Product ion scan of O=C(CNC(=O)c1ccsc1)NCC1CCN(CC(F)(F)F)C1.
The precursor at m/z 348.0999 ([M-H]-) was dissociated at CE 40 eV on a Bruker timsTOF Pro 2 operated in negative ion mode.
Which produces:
abundant (>30%): 264.099 244.091 [C10H12F2N3O2-] 113.006 [C5H5OS-]. less abundant (5-30%): 140.017 [C6H6NOS-] 216.095 [C9H12F2N3O-] 216.102 244.085 224.082 165.997 [C7H4NO2S-] 82.996 [C4H3S-] 216.092 82.998 224.089 236.101. low abundance (<5%): 328.093 [C14H16F2N3O2S-].
